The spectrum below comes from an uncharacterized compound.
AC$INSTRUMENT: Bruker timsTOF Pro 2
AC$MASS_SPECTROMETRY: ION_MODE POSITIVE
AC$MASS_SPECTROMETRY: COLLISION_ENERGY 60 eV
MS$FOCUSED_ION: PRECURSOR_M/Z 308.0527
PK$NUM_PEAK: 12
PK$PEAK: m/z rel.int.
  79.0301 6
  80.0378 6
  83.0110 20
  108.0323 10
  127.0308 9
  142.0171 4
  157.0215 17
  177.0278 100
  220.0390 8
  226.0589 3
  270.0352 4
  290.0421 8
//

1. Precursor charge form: [M+H]+
2. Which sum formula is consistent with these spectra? C10H9ClF3N5O
3. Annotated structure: Cn1cc(Cl)c(NC(=O)c2ccn(CC(F)(F)F)n2)n1
